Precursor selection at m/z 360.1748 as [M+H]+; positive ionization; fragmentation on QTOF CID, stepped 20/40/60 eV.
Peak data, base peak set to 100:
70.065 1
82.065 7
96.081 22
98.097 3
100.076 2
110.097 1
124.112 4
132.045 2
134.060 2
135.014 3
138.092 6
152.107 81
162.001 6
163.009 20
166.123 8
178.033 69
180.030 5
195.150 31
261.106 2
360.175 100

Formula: C19H25N3O2S
Smiles: COc1ccc2nc(CN3CCC(N4CCCCC4=O)CC3)sc2c1
Name: 1'-[(6-methoxy-1,3-benzothiazol-2-yl)methyl]-[1,4'-bipiperidin]-2-one
